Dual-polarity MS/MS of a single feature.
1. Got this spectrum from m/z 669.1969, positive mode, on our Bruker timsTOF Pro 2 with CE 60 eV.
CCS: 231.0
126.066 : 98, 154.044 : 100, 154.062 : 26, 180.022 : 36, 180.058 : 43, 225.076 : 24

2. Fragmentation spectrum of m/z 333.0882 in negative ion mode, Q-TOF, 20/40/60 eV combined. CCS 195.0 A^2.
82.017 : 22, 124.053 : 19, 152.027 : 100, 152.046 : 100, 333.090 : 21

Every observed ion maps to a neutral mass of 334.0948 from 669.1969 as [2M+H]+; 334.0955 from 333.0882 as [M-H]-.
formula: C14H15ClN6O2
fragments: from the [2M+H]+ precursor, 180.058 C10H11ClN+; 180.022 C9H7ClNO+; 154.044 C8H9ClN+
smiles: CC(NC(=O)Cn1cnnn1)C(=O)N1CCc2ccc(Cl)cc21
name: N-[(2R)-1-(6-chloro-2,3-dihydro-1H-indol-1-yl)-1-oxopropan-2-yl]-2-(1H-1,2,3,4-tetrazol-1-yl)acetamide
